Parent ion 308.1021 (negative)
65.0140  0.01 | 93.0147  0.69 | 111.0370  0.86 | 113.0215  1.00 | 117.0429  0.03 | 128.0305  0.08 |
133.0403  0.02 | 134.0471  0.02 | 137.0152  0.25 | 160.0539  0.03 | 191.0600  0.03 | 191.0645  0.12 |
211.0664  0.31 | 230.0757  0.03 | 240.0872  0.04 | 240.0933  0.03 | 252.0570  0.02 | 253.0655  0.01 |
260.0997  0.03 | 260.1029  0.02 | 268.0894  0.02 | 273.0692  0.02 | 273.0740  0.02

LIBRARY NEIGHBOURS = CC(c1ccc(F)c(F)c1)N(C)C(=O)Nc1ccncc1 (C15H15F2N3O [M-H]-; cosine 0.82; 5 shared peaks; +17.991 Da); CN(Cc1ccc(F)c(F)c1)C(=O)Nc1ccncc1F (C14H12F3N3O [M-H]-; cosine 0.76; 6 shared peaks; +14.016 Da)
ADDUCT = [M-H]-
NEUTRAL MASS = 309.1089
FORMULA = C15H14F3N3O
FRAGMENTS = 137.0152 C6H2FN2O-; 93.0147 C6H2F-
RDBE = 9
NAME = 1-[1-(2,5-difluorophenyl)ethyl]-3-(3-fluoropyridin-4-yl)-1-methylurea
SMILES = CC(c1cc(F)ccc1F)N(C)C(=O)Nc1ccncc1F
INSTRUMENT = Bruker timsTOF Pro 2
COLLISION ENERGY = 40 eV
CCS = 168.7
